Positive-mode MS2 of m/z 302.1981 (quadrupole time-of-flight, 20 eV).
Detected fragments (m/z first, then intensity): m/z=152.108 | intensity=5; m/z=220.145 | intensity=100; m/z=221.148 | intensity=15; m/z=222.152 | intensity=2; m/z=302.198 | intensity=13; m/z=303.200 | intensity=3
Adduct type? [M+H]+. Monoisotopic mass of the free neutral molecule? 301.1903. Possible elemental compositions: C16H23N5O (+1.9 ppm), C14H28N3O2P (-3.6 ppm), C15H28ClN3O (-4.2 ppm), C11H23F4N5 (+6.2 ppm), C13H27N5OS (-9.3 ppm); 10 CHNOPSFCl formulas within 10 ppm. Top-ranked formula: C16H23N5O. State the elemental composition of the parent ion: C16H24N5O+. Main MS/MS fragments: 220.145 C12H18N3O+; 152.108 C9H14NO+. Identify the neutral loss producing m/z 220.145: C4H6N2. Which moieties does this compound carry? amide; piperidine; imidazole; pyrazole. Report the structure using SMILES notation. Cc1nccn1CCCC(=O)N1CCCC(n2cccn2)C1. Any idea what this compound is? 4-(2-methyl-1H-imidazol-1-yl)-1-[3-(1H-pyrazol-1-yl)piperidin-1-yl]butan-1-one.
